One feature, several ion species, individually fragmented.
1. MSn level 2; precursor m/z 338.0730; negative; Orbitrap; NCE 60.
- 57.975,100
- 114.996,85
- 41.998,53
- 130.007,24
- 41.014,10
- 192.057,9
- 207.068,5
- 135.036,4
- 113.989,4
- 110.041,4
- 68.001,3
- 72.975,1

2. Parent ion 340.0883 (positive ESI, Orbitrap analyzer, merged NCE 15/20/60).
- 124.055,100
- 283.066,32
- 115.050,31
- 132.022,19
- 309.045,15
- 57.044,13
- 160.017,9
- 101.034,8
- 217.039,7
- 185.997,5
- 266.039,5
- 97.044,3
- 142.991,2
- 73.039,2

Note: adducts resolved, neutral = 339.0803 from 338.0730 as [M-H]-; 339.0810 from 340.0883 as [M+H]+.
{"formula": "C13H14FN5O3S", "fragments": "from the [M+H]+ precursor, 309.045 C12H10FN4O3S+; 283.066 C11H12FN4O2S+; 132.022 C3H6N3OS+; 124.055 C7H7FN+; 115.050 C4H7N2O2+", "smiles": "CNC(=O)NC(=O)CSc1nnc(CNc2ccc(F)cc2)o1"}
